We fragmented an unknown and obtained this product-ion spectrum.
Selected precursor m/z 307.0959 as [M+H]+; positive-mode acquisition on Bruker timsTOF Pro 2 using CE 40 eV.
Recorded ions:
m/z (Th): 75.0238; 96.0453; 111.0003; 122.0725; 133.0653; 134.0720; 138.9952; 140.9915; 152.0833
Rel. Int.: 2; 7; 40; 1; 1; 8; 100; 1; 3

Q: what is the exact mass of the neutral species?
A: 306.0884
Q: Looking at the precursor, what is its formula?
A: C14H16ClN4O2+
Q: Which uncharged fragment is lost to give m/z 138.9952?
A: C7H12N4O
Q: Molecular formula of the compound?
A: C14H15ClN4O2
Q: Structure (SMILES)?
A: O=C(NCc1nnc(C2CCCO2)[nH]1)c1cccc(Cl)c1
